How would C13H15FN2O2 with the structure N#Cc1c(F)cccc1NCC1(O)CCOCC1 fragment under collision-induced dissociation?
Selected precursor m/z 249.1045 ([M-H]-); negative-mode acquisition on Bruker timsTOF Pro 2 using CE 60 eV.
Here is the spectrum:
- 135.0359;71
- 120.0254;84
- 115.0301;100
- 114.0224;46
- 113.0143;44
- 100.0196;45
- 95.0301;3
- 88.0199;10
- 86.0030;10
- 75.0247;23
Ion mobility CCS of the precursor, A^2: 165.5
